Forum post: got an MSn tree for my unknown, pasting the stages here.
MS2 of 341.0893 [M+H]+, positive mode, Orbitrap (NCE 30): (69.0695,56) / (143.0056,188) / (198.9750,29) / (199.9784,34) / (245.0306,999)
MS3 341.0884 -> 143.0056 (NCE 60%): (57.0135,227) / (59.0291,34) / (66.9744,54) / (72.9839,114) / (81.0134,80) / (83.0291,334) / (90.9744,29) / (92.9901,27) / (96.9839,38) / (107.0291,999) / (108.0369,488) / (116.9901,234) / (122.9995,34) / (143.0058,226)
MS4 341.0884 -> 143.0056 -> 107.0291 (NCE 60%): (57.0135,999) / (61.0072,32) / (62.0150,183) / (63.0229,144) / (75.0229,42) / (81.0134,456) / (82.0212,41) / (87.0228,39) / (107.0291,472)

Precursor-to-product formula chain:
C16H19ClFN2OS+ -(C9H14N2OS)-> C7H5ClF+ -(ClH)-> C7H4F+
Assigned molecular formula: C16H18ClFN2OS
Best-matching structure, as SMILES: O=C(C1CCCC1)N1CCN=C1SCc1c(F)cccc1Cl
